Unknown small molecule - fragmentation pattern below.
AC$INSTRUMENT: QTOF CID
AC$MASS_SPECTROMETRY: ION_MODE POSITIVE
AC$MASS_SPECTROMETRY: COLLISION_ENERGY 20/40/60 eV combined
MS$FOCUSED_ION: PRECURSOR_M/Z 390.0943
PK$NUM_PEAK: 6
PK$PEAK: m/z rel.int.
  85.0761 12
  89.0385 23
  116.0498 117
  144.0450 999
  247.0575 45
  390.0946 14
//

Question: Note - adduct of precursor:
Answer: [M+H]+
Question: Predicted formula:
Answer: C18H19N3O3S2
Question: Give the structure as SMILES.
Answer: C1CN(C(=O)c2c[nH]c3ccccc23)CCN1S(=O)(=O)c1ccc(C)s1
